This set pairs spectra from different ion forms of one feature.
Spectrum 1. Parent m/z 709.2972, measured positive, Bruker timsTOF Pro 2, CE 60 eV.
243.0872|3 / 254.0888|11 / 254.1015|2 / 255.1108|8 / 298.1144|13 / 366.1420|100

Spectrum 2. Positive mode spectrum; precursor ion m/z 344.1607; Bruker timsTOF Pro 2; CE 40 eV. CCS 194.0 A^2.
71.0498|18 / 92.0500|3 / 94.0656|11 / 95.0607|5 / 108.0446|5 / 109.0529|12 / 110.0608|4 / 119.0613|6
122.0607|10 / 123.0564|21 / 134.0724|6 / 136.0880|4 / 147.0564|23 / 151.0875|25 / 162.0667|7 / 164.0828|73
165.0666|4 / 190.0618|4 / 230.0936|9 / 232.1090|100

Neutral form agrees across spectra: 343.1540 from 709.2972 as [2M+Na]+; 343.1534 from 344.1607 as [M+H]+.
Question: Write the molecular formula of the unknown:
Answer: C18H21N3O4
Question: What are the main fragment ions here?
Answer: from the [M+H]+ precursor, 232.1090 C12H14N3O2+; 164.0828 C8H10N3O+; 147.0564 C8H7N2O+; 123.0564 C6H7N2O+; 71.0498 C4H7O+
Question: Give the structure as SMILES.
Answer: O=C(CC1CCCO1)Nc1ccc(OCc2noc(C3CC3)n2)cc1
